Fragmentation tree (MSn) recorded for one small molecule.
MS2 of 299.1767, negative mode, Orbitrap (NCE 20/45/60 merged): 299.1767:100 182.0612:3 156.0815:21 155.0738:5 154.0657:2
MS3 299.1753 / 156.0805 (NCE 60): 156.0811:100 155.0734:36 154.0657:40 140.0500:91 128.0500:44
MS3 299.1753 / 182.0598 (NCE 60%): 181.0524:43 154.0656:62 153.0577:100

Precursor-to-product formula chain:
C18H23N2O2-, minus C6H15NO gives C12H8NO-
Adduct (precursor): [M-H]-. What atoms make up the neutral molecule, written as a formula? C18H24N2O2. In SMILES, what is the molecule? CC(C)OCCCN1C(=O)CCC1c1c[nH]c2ccccc12.
